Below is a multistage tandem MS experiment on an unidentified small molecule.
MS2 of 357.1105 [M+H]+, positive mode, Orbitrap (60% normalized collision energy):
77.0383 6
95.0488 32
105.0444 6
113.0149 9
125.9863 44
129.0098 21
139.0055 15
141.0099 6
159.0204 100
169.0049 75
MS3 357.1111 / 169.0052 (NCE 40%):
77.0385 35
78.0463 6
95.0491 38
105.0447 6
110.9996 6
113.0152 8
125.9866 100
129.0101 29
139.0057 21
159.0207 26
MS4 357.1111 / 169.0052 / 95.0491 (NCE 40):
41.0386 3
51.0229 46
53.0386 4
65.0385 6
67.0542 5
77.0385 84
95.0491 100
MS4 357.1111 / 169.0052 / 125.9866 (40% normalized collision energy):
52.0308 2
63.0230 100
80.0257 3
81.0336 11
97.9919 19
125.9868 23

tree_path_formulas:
C18H18ClN4O2+, minus C10H12N4 gives C8H6ClO2+, minus C2H3O gives C6H3ClO+
1. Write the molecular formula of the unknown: C18H17ClN4O2
2. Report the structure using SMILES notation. COc1cc(Cl)cc(C(=O)NCCc2cnn(-c3ccccc3)n2)c1
